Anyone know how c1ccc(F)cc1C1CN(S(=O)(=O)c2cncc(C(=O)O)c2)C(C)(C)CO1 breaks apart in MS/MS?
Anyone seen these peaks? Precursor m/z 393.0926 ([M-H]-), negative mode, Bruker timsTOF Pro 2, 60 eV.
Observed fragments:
tall, 30-100%: 95.031 [C6H4F-]	123.024	137.040 [C8H6FO-] | medium, 5-30%: 64.971 [HO2S-]	77.027 [C5H3N-]	119.030 [C8H4F-]	135.025 [C8H4FO-]	136.056 [C8H7FN-]
CCS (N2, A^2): 188.5
